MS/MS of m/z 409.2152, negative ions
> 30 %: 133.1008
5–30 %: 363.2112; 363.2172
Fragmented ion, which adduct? [M+HCOO]-
Molecular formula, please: C23H28N2O2
Write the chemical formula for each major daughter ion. 363.2112 C23H27N2O2-; 133.1008 C10H13-
Moieties: amide, benzene ring, piperidine
SMILES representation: O=C(c1ccccc1)N1CCC(NC(=O)C(CCC)c2ccccc2)CC1
Which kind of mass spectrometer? Bruker timsTOF Pro 2
CE: 40 eV
Collision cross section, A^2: 207.8
